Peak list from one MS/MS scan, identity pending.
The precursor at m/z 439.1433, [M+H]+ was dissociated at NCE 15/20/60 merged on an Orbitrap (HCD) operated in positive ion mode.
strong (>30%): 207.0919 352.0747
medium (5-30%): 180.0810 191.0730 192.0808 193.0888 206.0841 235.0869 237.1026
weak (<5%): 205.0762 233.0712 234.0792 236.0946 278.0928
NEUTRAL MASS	438.1362
PRECURSOR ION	C22H23N4O4S+
FRAGMENTS	352.0747 C18H14N3O3S+, 237.1026 C15H13N2O+, 235.0869 C15H11N2O+, 207.0919 C14H11N2+, 205.0762 C14H9N2+
NEUTRAL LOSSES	C4H9NO (morpholine) to 352.0747
FORMULA	C22H22N4O4S
RDBE	14
GROUPS	lactam, imide, tertiary amine, thioether, benzene ring, morpholine
SMILES	O=C1Nc2ccc(CN3C(=O)CSC3=O)cc2C1=Cc1cc(CN2CCOCC2)c[nH]1
